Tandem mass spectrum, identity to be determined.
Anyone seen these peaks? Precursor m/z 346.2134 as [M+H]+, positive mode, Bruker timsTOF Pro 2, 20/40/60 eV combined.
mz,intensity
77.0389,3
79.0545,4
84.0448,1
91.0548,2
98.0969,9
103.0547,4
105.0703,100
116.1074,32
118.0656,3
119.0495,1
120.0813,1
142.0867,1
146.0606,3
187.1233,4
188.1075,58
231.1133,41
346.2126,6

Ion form [M+H]+; neutral M computed as 346.2134 - 1.0073 = 345.2061.
Candidate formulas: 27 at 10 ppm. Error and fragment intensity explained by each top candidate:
C12H27N9OS +0.6 ppm, 60%
C19H27N3O3 +2.6 ppm, 100%
C14H28ClN7O +5.0 ppm, 72%
C12H24FN9O2 +7.0 ppm, 76%
C24H27NO -9.1 ppm, 83%
Since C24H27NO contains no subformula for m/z 231.1133, and C19H27N3O3 yields C13H15N2O2+, the latter is preferred.
Assigned: C19H27N3O3; ppm error +2.6; rings + double bonds 8.
Sub-formulas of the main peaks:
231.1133 C13H15N2O2+, loss of C6H13NO
188.1075 C12H14NO+, loss of C7H14N2O2
187.1233 C12H15N2+, loss of C7H13NO3
116.1074 C6H14NO+, loss of C13H14N2O2
105.0703 C8H9+, loss of C11H19N3O3
98.0969 C6H12N+, loss of C13H16N2O3
79.0545 C6H7+, loss of C13H21N3O3
Fragment-to-structure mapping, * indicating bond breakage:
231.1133 *C(=O)NCc1ccccc1CN1CCCC1=O
188.1075 *Cc1ccccc1CN1CCCC1=O
116.1074 *N1CC(C)OC(C)C1
105.0703 *Cc1ccccc1C*
The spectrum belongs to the C19H27N3O3 compound CC1CN(C(=O)NCc2ccccc2CN2CCCC2=O)CC(C)O1.
